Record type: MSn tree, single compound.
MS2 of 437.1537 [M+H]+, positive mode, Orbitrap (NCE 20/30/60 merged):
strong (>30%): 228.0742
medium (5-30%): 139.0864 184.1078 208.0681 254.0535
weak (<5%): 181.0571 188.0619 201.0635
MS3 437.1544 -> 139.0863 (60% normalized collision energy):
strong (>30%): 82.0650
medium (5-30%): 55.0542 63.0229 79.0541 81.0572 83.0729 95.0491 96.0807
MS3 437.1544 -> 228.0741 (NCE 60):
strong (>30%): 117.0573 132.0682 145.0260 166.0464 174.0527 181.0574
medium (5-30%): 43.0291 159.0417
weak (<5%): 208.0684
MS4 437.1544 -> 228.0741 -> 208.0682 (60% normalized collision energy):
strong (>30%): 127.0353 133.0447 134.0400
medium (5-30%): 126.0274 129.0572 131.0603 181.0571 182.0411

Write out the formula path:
C19H20F3N6O3+ -(C12H9F3N4O2)-> C7H11N2O+
C19H20F3N6O3+ -(C9H11N3O3)-> C10H9F3N3+ -(FH)-> C10H8F2N3+
{"formula": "C19H19F3N6O3", "smiles": "O=C(NCC1CCCC12NC(=O)NC2=O)Nc1ccn(-c2cccc(C(F)(F)F)c2)n1"}
